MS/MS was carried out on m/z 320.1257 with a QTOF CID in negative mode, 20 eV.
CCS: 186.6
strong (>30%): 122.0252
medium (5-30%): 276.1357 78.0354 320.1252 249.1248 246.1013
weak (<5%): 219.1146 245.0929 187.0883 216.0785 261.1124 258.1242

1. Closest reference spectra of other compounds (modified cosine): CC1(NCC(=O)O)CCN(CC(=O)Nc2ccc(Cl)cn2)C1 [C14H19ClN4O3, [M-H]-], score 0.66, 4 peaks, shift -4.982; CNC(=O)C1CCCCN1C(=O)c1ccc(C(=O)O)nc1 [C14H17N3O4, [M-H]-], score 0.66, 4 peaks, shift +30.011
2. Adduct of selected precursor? [M-H]-
3. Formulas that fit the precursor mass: C15H19N3O5 (+1.6 ppm), C18H24ClNS (+3.7 ppm), C9H20N7O4P (+4.8 ppm), C13H16FN7O2 (-6.1 ppm), C11H15N9O3 (+9.9 ppm); 41 CHNOPSFCl formulas within 10 ppm
4. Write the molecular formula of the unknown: C15H19N3O5
5. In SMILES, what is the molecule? CNC(=O)C1(COC)CCCN1C(=O)c1ccc(C(=O)O)nc1
